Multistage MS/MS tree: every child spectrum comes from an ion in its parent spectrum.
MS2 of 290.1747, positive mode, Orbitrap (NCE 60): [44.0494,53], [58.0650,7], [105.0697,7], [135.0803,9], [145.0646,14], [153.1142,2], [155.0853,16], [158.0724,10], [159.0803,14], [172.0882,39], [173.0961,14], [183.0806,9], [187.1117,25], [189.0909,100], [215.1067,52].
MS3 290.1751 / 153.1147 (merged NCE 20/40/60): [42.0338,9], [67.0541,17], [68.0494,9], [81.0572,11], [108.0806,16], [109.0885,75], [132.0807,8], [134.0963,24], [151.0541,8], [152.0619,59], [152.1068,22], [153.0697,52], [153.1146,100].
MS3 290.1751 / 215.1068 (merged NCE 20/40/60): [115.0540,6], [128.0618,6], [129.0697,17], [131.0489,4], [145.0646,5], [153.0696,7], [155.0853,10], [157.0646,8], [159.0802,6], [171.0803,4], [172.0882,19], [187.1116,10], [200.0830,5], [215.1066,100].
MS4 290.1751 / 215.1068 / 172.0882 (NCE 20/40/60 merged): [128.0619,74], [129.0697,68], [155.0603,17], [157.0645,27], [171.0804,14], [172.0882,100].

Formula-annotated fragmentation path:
C17H24NO3+, minus C8H9O2 gives C9H15NO+
C17H24NO3+, minus C3H9NO gives C14H15O2+, minus C2H3O gives C12H12O+
- Ionized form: [M+H]+
- Which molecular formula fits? C17H23NO3
- Natural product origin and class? Alkaloids > Tyrosine alkaloids
- SMILES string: COc1ccc2c3c1OC1CC(O)CCC31CCN(C)C2
- What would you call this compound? Lycoramine
